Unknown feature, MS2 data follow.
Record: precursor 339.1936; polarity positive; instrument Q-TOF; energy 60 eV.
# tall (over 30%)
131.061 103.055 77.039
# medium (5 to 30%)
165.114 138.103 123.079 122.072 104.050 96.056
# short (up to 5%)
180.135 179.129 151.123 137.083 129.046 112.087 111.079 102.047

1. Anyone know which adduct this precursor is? [M+H]+
2. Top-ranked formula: C18H22N6O
3. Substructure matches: amide, benzene ring, pyrazole
4. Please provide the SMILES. CC(C)c1nnc2n1CCN(C(=O)Cn1ncc3ccccc31)C2C
